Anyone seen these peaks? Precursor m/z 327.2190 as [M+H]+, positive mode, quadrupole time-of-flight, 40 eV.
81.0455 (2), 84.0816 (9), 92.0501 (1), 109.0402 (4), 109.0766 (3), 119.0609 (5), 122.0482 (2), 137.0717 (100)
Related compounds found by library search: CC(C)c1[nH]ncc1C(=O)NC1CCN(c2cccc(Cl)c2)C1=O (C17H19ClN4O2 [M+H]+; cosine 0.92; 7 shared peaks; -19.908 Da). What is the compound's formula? C19H26N4O. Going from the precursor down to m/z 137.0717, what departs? C12H18N2. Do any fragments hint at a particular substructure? 84.0816 = tetrahydropyridinium (piperidine type). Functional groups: amide, aniline nitrogen, benzene ring, piperidine, pyrazole. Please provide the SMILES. C1CC(Nc2cccc(C)c2)CCN1C(=O)c1cn[nH]c1C(C)C.
